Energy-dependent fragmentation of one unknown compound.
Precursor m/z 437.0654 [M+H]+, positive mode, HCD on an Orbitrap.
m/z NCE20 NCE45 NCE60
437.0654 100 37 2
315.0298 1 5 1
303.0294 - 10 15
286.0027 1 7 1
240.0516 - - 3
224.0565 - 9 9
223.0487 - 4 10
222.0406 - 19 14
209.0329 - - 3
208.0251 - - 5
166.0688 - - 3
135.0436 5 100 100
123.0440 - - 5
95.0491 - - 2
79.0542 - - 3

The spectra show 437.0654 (C19H21N2O4S3+) as the strongest signal at low energy, with 135.0436 (C8H7O2+) taking its place at high energy.
fragments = 222.0406 C11H12NS2+; 135.0436 C8H7O2+
formula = C19H20N2O4S3
smiles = CC(C)(C)c1csc(-c2csc(S(=O)(=O)NCc3ccc4c(c3)OCO4)c2)n1
name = N-[(2H-1,3-BENZODIOXOL-5-YL)METHYL]-4-(4-TERT-BUTYL-1,3-THIAZOL-2-YL)THIOPHENE-2-SULFONAMIDE
